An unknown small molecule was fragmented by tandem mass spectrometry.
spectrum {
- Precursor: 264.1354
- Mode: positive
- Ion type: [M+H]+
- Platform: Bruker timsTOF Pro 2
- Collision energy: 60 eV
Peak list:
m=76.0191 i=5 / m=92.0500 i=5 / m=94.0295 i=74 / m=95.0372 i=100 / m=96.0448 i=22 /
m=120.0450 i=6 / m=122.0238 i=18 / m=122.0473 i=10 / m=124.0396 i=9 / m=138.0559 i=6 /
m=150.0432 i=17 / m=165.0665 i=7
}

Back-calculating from [M+H]+, 264.1354 - 1.0073 yields a neutral mass of 263.1281 Da.
The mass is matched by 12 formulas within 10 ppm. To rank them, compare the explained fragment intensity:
C13H17N3O3 +4.3 ppm, 100%
C7H18N7O2P +8.2 ppm, 86%
C8H15F2N7O -9.5 ppm, 81%
C8H18ClN7O +7.6 ppm, 64%
Since C13H17N3O3 explains more fragment intensity than any rival, it was chosen (+4.3 ppm, RDBE 7).
Proposed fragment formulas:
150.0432 C7H6N2O2+, loss of C6H12NO
122.0238 C6H4NO2+, loss of C7H14N2O
96.0448 C5H6NO+, loss of C8H12N2O2
95.0372 C5H5NO+, loss of C8H13N2O2
94.0295 C5H4NO+, loss of C8H14N2O2
These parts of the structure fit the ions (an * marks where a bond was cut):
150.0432 *C(*)NC(=O)c1cncc(O)c1
122.0238 *C(=O)c1cncc(O)c1
95.0372 *c1cncc(O)c1
94.0295 *c1cncc(O)c1
Identified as CC(NC(=O)c1cncc(O)c1)C(=O)N1CCCC1 (molecular formula C13H17N3O3).
